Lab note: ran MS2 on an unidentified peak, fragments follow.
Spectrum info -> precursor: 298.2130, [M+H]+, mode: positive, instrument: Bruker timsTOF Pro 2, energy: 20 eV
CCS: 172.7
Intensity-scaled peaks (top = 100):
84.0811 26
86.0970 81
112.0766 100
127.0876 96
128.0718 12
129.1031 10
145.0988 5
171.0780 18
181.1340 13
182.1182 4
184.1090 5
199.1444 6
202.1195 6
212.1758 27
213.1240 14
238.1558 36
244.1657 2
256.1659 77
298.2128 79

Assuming [M+H]+, what neutral mass results? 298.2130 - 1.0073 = 297.2057 Da.
11 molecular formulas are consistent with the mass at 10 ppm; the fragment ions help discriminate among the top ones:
C15H27N3O3 +1.6 ppm, 100%
C9H28N7O2P +5.1 ppm, 57%
C8H24FN9O2 +6.8 ppm, 57%
The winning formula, C15H27N3O3, shows a +1.6 ppm deviation and RDBE 4.
Here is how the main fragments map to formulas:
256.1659 C12H22N3O3+, loss of propene (C3H6)
238.1558 C12H20N3O2+, loss of C3H8O
213.1240 C10H17N2O3+, loss of C5H11N
212.1758 C11H22N3O+, loss of C4H6O2
171.0780 C7H11N2O3+, loss of C8H17N
127.0876 C6H11N2O+, loss of C9H17NO2
112.0766 C6H10NO+, loss of C9H18N2O2
86.0970 C5H12N+, loss of C10H16N2O3
84.0811 C5H10N+, loss of C10H18N2O3; tetrahydropyridinium (piperidine type)
Candidate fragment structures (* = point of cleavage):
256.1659 *CN(C)C(=O)NC1CCN(C(=O)OC(C)C)CC1
238.1558 *C(=O)N1CCC(NC(=O)N(C)CC2CC2)CC1
213.1240 *C(=O)NC1CCN(C(=O)OC(C)C)CC1
212.1758 *N1CCC(NC(=O)N(C)CC2CC2)CC1
Output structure CC(C)OC(=O)N1CCC(NC(=O)N(C)CC2CC2)CC1, formula C15H27N3O3.
